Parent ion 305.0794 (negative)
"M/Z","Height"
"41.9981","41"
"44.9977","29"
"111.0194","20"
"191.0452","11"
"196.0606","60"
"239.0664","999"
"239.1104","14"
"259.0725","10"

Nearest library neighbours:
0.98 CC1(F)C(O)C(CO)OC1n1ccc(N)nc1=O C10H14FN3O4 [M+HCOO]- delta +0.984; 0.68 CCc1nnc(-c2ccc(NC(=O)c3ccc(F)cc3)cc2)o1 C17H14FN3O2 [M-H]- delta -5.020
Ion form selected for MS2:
[M+HCOO]-
Which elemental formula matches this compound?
C10H13FN2O5
Fragment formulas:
239.0664 C10H11N2O5-, 196.0606 C9H10NO4-, 41.9981 CNO-
Double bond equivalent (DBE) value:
5
Compound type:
Nucleosides, nucleotides, and analogues > Pyrimidine nucleosides > Pyrimidine 2-deoxyribonucleosides
Suggested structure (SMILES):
CC1(F)C(O)C(CO)OC1n1ccc(=O)[nH]c1=O
MS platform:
Orbitrap ID-X
Which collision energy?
NCE 20
